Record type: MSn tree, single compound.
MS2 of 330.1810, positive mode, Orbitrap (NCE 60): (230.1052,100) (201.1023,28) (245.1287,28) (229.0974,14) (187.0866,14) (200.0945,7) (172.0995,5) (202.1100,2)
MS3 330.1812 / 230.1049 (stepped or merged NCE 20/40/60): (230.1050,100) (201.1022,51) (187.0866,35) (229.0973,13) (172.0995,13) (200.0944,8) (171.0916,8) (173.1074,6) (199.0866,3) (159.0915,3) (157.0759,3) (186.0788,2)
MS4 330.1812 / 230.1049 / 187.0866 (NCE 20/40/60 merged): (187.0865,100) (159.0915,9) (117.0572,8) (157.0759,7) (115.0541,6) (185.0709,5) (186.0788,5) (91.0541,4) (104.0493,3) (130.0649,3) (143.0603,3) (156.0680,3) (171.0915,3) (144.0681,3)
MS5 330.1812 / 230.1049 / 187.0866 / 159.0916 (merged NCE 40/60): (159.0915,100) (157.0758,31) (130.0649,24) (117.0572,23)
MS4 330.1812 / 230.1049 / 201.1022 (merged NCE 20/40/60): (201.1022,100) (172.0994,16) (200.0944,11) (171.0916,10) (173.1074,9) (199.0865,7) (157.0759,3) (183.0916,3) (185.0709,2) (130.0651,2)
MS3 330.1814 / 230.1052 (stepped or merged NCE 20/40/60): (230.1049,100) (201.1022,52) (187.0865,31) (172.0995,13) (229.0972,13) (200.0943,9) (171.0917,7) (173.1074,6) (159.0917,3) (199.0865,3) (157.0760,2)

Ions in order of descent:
C18H24N3O3+, minus C5H10NO gives C13H14N2O2+, minus C2H3O gives C11H11N2O+, minus CO gives C10H11N2+
C18H24N3O3+, minus C5H10NO gives C13H14N2O2+, minus CHO gives C12H13N2O+
- Adduct: [M+H]+
- So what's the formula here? C18H23N3O3
- Proposed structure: COc1cc(OC)c2nc(C)c3c(c2c1)CN(C(=O)NC(C)C)C3
